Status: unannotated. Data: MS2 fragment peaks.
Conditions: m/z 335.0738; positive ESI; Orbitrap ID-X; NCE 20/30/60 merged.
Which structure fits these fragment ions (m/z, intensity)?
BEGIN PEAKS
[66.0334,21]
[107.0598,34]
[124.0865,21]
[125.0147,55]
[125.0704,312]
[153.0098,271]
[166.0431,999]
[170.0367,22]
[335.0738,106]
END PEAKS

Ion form [M+H]+; neutral M computed as 335.0738 - 1.0073 = 334.0665.
Taking C15H15ClN4OS from the 51 candidates at 5 ppm (+3.0 ppm error, RDBE 10).
Working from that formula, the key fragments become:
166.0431 C7H8N3S+, loss of C8H8ClNO
153.0098 C8H6ClO+, loss of C7H10N4S
125.0147 C7H6Cl+, loss of C8H10N4OS; chlorobenzyl
107.0598 C6H7N2+, loss of C9H9ClN2OS
The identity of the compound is Cc1ccc(C(=O)NC(=S)Nc2nc(C)cc(C)n2)c(Cl)c1, formula C15H15ClN4OS.
